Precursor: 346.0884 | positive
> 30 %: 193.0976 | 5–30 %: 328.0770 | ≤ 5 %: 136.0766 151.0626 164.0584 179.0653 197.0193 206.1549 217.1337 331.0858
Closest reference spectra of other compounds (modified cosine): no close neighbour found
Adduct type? [M+H]+
Formula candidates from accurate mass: C12H15N3O9 (+0.9 ppm), C15H20ClNO4S (+2.8 ppm), C12H22F2NO2PS2 (+3.9 ppm), C14H15N7S2 (-5.5 ppm); 89 CHNOPSFCl formulas within 10 ppm
Molecular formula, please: C15H20ClNO4S
Which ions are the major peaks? 328.0770 C15H19ClNO3S+; 136.0766 C8H10NO+
Notes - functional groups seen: carboxylic acid; sulfonamide; benzene ring; piperidine; aryl chloride
Assigned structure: O=C(O)CCCC1CCCCN1S(=O)(=O)c1ccc(Cl)cc1
Which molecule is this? 4-[1-(4-chlorobenzenesulfonyl)piperidin-2-yl]butanoic acid
Which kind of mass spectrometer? Bruker timsTOF Pro 2
Energy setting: 20 eV
CCS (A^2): 183.2
